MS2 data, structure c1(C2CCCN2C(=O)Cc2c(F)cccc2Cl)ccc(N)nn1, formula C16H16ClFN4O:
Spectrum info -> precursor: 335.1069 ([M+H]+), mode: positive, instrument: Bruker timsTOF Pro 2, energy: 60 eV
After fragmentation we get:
mzs = [77.039,78.035,92.049,94.067,96.057,104.050,105.045,106.053,106.067,107.062,116.992,121.077,122.071,131.061,132.059,133.064,136.089,143.006,146.072,148.088]
intensities = [8,4,4,5,17,4,9,7,3,3,3,11,3,18,4,100,19,50,19,28]
Ion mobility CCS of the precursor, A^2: 173.9
